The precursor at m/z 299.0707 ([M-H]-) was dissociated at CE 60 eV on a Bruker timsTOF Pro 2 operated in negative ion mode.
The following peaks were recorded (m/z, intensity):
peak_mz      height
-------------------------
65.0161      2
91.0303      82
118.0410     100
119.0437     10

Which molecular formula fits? C15H13ClN4O
Suggested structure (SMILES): N#Cc1ccc(NCCNC(=O)c2ccccc2Cl)nc1
